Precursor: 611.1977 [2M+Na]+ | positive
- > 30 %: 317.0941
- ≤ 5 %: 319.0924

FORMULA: C14H18N2O3S
INSTRUMENT: Bruker timsTOF Pro 2
COLLISION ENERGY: 20/40/60 eV combined
CCS: 246.1
